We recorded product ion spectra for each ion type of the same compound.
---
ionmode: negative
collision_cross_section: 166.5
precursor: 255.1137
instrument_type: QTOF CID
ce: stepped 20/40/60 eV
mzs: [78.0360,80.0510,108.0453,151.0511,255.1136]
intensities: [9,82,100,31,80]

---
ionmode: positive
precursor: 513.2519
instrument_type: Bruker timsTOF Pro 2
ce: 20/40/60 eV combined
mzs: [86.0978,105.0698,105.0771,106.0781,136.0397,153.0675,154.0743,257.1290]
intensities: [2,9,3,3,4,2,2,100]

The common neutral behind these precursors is 256.1210 from 255.1137 as [M-H]-; 256.1223 from 513.2519 as [2M+H]+.
Give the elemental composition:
C15H16N2O2
Which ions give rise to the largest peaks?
from the [2M+H]+ precursor, 257.1290 C15H17N2O2+; 136.0397 C7H6NO2+; 105.0698 C8H9+
SMILES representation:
Cc1ccccc1CNC(=O)c1ccn(C)c(=O)c1
Name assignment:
1-methyl-N-[(2-methylphenyl)methyl]-2-oxo-1,2-dihydropyridine-4-carboxamide
